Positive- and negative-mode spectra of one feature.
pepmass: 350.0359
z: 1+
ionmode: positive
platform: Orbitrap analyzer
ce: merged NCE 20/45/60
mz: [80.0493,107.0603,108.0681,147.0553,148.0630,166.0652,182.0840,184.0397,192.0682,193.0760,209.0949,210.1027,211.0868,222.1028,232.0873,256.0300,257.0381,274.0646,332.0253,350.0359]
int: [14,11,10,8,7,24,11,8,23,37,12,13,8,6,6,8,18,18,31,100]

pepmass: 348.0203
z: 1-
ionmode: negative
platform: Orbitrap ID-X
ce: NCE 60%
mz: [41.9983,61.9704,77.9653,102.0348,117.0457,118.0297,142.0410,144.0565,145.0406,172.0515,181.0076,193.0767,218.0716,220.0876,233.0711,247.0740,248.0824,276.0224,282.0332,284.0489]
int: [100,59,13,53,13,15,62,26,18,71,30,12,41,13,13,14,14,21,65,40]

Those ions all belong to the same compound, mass 349.0286 from 350.0359 as [M+H]+, 349.0276 from 348.0203 as [M-H]-.
Question: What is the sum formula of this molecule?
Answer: C15H12ClN3O3S
Question: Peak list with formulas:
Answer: from the [M+H]+ precursor, 332.0253 C15H11ClN3O2S+; 274.0646 C13H12N3O2S+; 257.0381 C13H9N2O2S+; 193.0760 C13H9N2+; 192.0682 C13H8N2+
Question: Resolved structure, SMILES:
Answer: O=C(CCl)Nc1cccc(NC2=NS(=O)(=O)c3ccccc32)c1
